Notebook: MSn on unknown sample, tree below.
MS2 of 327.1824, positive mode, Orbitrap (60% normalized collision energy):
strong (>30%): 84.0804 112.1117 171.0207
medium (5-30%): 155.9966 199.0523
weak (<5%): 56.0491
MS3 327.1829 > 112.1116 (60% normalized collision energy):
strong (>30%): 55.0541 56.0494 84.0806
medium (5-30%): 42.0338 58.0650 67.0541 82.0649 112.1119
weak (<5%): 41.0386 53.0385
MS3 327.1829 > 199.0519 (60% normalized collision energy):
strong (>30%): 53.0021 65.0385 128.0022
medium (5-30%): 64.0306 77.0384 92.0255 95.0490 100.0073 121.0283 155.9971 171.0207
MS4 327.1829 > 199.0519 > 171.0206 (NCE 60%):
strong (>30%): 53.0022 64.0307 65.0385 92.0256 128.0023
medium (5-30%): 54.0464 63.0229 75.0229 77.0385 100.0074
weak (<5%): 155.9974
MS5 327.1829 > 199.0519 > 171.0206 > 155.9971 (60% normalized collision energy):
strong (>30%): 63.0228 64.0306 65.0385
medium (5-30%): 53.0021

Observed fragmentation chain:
C17H28ClN2O2+ -(C10H14ClNO2)-> C7H14N+
C17H28ClN2O2+ -(C7H16N2)-> C10H12ClO2+ -(C2H4)-> C8H8ClO2+ -(CH3)-> C7H5ClO2+
Identify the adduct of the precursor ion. [M+H]+. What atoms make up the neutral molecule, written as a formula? C17H27ClN2O2. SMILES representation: CCOc1cc(CNCC2CCCN2CC)cc(Cl)c1OC.
